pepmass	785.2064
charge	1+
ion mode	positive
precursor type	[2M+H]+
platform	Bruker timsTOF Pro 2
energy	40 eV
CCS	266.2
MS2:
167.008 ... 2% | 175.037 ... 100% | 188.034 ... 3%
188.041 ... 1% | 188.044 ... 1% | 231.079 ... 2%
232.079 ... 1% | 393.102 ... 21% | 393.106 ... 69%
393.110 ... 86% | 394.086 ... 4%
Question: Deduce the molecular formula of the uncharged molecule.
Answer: C19H15F3N2O4
Question: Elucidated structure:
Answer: CN(Cc1ccc(OC(F)(F)F)cc1)C(=O)c1ccc2c(c1)C(=O)N(C)C2=O
